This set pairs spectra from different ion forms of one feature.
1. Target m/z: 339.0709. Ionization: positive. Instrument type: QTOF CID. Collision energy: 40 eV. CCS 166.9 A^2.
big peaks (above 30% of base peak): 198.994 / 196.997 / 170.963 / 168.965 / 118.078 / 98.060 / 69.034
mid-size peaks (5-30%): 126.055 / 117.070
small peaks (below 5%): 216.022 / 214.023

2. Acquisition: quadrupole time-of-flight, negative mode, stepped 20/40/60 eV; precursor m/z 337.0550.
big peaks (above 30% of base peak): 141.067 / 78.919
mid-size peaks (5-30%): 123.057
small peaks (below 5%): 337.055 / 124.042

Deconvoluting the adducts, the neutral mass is 338.0636 from 339.0709 as [M+H]+; 338.0623 from 337.0550 as [M-H]-.
1. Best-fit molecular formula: C15H19BrN2O2
2. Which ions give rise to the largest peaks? from the [M-H]- precursor, 141.067 C6H9N2O2-, 123.057 C6H7N2O-, 78.919 Br-
3. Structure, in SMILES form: CC(Cc1ccc(Br)cc1)NC(=O)CNC(=O)C1CC1
